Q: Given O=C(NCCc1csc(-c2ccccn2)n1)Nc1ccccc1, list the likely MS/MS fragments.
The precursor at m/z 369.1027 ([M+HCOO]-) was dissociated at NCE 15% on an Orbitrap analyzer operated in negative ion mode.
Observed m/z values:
44.9977 999
92.0500 29
230.0385 111
323.0967 75
